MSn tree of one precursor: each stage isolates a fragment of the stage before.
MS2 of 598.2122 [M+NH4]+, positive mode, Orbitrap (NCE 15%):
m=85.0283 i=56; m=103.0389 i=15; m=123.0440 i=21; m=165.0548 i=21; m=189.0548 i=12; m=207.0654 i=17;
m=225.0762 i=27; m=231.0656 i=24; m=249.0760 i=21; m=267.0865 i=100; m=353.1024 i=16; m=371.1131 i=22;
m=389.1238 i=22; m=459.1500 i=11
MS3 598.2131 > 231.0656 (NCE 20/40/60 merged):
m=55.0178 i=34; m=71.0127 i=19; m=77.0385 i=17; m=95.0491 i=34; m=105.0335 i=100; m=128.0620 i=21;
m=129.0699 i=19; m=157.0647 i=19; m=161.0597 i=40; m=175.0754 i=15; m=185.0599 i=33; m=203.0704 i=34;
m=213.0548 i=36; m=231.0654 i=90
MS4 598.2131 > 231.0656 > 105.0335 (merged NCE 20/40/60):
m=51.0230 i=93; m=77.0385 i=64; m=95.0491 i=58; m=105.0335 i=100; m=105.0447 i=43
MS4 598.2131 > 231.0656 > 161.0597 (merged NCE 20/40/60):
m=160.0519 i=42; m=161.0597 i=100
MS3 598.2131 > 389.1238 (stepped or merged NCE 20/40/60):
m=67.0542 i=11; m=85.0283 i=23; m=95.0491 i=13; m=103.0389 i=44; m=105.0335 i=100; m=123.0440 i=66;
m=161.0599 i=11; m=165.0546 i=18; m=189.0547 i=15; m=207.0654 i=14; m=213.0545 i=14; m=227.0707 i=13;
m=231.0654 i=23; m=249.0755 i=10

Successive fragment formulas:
C27H36NO14+ -(C14H25NO10)-> C13H11O4+ -(C6H6O3)-> C7H5O+
C27H36NO14+ -(C14H25NO10)-> C13H11O4+ -(C3H2O2)-> C10H9O2+
C27H36NO14+ -(C7H15NO6)-> C20H21O8+
FORMULA: C27H32O14
SMILES: O=C(OCC1OC(Oc2ccc(O)cc2COC(=O)C2(O)C(O)CCC(O)C2O)C(O)C(O)C1O)c1ccccc1
